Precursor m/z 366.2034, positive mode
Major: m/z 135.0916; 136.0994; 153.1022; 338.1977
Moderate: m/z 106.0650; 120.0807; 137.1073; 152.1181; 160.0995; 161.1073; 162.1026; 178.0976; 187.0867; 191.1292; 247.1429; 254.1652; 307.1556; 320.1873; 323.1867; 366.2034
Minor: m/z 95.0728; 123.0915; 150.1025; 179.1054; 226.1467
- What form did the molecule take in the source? [M+H]+
- What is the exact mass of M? 365.1964
- Best-fit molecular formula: C19H23N7O
- Annotate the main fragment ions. 187.0867 C11H11N2O+; 178.0976 C9H12N3O+; 162.1026 C9H12N3+; 152.1181 C8H14N3+; 137.1073 C8H13N2+; 136.0994 C8H12N2+; 135.0916 C8H11N2+; 106.0650 C7H8N+
- Unsaturation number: 12
- Resolved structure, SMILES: Cc1nnnn1C(Cc1ccccc1)C(=O)NCc1cccc(N(C)C)n1
- MS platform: Orbitrap ID-X
- Collision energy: NCE 20
